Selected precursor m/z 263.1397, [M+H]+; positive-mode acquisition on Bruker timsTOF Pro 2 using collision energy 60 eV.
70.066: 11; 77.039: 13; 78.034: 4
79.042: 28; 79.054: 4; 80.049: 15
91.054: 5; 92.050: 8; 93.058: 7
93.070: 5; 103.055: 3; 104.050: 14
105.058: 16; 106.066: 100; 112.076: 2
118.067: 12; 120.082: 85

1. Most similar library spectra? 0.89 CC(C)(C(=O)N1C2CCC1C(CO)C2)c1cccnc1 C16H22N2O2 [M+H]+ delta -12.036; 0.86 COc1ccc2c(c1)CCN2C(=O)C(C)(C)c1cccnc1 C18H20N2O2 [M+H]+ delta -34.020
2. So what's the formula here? C14H18N2O3
3. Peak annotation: 120.082 C8H10N+; 118.067 C8H8N+; 106.066 C7H8N+; 105.058 C7H7N+; 104.050 C7H6N+; 80.049 C5H6N+; 79.042 C5H5N+; 77.039 C6H5+
4. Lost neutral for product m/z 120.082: C6H9NO3
5. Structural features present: carboxylic acid; amide; pyridine; pyrrolidine
6. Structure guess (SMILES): CC(CC(=O)N1CCCC1C(=O)O)c1ccncc1
